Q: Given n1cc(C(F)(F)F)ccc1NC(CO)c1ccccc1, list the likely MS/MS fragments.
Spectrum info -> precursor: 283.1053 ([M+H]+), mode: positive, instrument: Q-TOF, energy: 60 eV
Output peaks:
103.055	100
77.039	75
146.022	50
126.016	23
163.049	22
91.055	13
143.043	8
102.047	7
